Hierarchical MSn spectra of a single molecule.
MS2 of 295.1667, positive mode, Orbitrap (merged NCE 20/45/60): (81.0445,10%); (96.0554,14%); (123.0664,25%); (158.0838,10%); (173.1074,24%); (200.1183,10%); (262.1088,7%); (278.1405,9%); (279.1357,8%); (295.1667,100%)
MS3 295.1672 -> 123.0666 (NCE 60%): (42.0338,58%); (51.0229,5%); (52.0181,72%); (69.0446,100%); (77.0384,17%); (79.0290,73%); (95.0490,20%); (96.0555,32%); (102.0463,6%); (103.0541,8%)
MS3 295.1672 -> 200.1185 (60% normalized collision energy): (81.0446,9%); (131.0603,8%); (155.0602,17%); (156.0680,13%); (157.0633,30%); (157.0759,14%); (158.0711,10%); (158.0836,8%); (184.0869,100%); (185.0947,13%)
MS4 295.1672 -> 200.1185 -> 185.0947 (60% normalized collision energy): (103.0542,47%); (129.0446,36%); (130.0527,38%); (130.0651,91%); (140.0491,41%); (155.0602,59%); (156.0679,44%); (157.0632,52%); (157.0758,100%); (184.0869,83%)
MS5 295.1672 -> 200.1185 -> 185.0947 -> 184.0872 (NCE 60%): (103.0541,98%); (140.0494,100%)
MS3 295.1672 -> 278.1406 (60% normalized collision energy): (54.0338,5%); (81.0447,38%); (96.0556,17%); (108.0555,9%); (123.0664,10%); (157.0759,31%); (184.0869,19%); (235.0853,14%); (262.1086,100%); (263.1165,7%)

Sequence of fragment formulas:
C16H19N6+ -(C11H12N2)-> C5H7N4+
C16H19N6+ -(C4H5N3)-> C12H14N3+ -(CH3)-> C11H11N3+ -(H)-> C11H10N3+
C16H19N6+ -(H3N)-> C16H16N5+
adduct: [M+H]+
formula: C16H18N6
smiles: CC(C)c1ccc2ncnc(NCc3nccc(N)n3)c2c1
